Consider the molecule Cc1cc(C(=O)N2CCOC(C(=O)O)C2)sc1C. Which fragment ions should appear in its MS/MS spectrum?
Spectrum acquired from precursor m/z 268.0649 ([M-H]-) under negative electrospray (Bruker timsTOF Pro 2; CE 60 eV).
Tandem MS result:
productMz=70.996, relInt=54
productMz=96.004, relInt=57
productMz=111.027, relInt=100
Ion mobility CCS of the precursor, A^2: 164.0
